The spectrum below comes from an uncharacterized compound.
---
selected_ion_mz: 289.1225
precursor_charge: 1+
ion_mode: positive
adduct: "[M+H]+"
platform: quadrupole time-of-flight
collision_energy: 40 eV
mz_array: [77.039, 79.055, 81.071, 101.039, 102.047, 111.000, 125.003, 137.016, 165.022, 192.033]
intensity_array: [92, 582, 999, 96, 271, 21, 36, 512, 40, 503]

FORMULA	C15H17ClN4
SMILES	n1(-c2ccc(Cl)cc2)ncc(CNC2CCC3CC32)n1
